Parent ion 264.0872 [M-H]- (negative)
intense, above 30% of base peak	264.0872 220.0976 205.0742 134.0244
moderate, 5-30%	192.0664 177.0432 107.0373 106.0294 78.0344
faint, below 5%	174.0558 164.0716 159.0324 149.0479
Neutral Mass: 265.0950
Formula: C13H15NO5
Fragments: 220.0976 C12H14NO3-; 205.0742 C11H11NO3-; 134.0244 C7H4NO2-
Name: 5-methoxy-2-[(2S)-oxolane-2-amido]benzoic acid
Smiles: COc1ccc(NC(=O)C2CCCO2)c(C(=O)O)c1
Instrument: Orbitrap ID-X
Collision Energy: merged NCE 20/30/60
